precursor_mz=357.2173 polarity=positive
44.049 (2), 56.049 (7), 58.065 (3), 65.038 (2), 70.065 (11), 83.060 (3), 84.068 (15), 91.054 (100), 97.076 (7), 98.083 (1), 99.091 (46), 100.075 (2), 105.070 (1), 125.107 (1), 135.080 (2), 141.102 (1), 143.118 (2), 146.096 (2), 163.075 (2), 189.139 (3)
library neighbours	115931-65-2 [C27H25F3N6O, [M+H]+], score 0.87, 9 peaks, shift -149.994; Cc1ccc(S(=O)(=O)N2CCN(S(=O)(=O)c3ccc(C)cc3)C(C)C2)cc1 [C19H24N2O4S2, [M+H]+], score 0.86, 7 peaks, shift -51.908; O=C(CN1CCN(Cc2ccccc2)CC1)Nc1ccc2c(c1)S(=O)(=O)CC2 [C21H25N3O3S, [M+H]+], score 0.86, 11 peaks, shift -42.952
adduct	[M+H]+
neutral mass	356.2100
formula	C21H28N2O3
fragments	99.091 C5H11N2+, 91.054 C7H7+, 84.068 C4H8N2+
smiles	C(O)(COc1cccc(OC)c1)CN1CCN(Cc2ccccc2)CC1
instrument	Orbitrap ID-X
collision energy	NCE 60%
